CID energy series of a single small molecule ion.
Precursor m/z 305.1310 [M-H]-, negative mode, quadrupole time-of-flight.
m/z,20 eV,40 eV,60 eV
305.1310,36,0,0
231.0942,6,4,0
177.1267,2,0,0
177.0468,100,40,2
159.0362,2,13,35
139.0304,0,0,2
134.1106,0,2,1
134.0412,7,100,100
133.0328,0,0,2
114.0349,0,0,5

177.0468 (C9H6FN2O-) dominates at low energy and 134.0412 (C8H5FN-) at high energy.
Question: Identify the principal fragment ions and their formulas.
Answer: 177.0468 C9H6FN2O-, 159.0362 C9H4FN2-, 134.0412 C8H5FN-
Question: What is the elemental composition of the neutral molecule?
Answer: C16H19FN2O3
Question: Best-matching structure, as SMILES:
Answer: CCC(C)(CC(=O)OC)NC(=O)c1c[nH]c2cc(F)ccc12
